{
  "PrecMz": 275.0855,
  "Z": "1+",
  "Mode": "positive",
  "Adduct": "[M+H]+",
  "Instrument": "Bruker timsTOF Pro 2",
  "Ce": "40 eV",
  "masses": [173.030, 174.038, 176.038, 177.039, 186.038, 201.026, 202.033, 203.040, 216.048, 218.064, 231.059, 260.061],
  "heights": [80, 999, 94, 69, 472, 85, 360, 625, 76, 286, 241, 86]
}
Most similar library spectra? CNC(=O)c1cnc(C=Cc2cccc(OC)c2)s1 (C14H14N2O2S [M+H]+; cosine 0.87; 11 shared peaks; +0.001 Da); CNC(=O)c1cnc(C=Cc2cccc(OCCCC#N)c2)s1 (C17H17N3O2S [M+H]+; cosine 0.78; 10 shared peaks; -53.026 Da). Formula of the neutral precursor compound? C14H14N2O2S. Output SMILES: CNC(=O)c1cnc(C=Cc2ccc(OC)cc2)s1.
